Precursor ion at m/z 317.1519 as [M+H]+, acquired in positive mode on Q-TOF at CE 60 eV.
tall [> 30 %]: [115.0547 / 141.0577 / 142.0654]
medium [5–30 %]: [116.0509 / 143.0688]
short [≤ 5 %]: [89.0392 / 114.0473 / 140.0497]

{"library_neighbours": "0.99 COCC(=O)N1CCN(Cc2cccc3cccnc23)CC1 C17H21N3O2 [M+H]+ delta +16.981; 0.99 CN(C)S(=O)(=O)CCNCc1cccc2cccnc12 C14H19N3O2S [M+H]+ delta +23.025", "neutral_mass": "316.1436", "candidate_formulas": "C17H20F4O (-1.3 ppm), C18H16N6 (+3.1 ppm), C12H18F2N6O2 (-4.1 ppm), C10H26ClN4O3P (+4.8 ppm), C16H26Cl2N2 (-8.5 ppm); 45 CHNOPSFCl formulas within 10 ppm", "formula": "C18H16N6", "fragments": "142.0654 C10H8N+; 141.0577 C10H7N+", "name": "9-cyclopropyl-N-[(quinolin-8-yl)methyl]-9H-purin-6-amine", "smiles": "c1cnc2c(CNc3ncnc4c3ncn4C3CC3)cccc2c1"}
